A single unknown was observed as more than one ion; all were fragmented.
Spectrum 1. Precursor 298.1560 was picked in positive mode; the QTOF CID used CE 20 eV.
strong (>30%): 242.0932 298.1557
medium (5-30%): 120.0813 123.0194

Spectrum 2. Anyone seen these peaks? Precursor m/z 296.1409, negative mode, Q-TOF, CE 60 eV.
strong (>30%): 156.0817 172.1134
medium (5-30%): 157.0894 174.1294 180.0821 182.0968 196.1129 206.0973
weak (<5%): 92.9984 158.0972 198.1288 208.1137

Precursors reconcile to 297.1487 from 298.1560 as [M+H]+; 297.1482 from 296.1409 as [M-H]-.
1. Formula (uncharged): C17H19N3O2
2. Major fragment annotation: from the [M+H]+ precursor, 242.0932 C13H12N3O2+, 123.0194 C5H3N2O2+, 120.0813 C8H10N+
3. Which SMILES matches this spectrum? n1[nH]c(=O)ccc1C(=O)N1CCc2cc(C(C)(C)C)ccc21
